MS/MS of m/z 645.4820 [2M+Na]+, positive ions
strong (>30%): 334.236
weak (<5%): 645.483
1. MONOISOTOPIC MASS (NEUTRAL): 311.2460
2. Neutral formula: C18H33NO3
3. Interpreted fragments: 334.236 C18H33NNaO3+
4. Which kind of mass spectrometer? Bruker timsTOF Pro 2
5. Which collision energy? 20/40/60 eV combined
6. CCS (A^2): 266.6
